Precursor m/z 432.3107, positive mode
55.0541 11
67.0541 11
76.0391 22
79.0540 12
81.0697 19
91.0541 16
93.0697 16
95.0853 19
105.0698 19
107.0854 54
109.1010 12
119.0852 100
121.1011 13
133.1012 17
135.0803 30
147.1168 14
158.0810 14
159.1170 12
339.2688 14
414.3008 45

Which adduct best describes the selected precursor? [M+H-H2O]+
Provide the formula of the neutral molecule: C26H43NO5
Annotated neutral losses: H2O (water) to 414.3008
Biosynthetic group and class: Terpenoids / Steroids / Cholane steroids
What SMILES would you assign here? CC(CCC(=O)NCC(=O)O)C1CCC2C3C(O)CC4CC(O)CCC4(C)C3CCC12C
In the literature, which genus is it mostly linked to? Homo
Instrument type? Orbitrap ID-X
Energy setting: stepped or merged NCE 15/20/60
